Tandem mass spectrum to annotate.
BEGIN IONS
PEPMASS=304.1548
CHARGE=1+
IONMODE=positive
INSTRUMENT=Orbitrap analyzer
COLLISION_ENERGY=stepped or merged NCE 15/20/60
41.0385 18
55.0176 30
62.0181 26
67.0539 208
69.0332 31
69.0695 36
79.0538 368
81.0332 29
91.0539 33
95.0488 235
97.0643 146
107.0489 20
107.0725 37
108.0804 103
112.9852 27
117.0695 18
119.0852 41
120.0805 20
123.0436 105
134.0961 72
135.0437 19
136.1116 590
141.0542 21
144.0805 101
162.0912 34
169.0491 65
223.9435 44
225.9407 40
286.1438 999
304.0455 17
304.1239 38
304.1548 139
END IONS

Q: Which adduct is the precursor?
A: [M+H]+
Q: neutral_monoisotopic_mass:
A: 303.1471
Q: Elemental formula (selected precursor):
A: C17H22NO4+
Q: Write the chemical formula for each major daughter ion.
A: 286.1438 C17H20NO3+, 136.1116 C9H14N+, 79.0538 C6H7+
Q: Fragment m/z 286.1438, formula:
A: C17H20NO3+
Q: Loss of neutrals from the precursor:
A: H2O (water) to 286.1438
Q: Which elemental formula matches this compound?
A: C17H21NO4
Q: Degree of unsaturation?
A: 8
Q: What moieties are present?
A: carboxylic acid, amide, benzene ring
Q: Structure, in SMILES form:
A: CCc1cccc(C)c1NC(=O)C1C2CCC(O2)C1C(=O)O
Q: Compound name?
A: 3-[(2-ethyl-6-methylanilino)carbonyl]-7-oxabicyclo[2.2.1]heptane-2-carboxylic acid
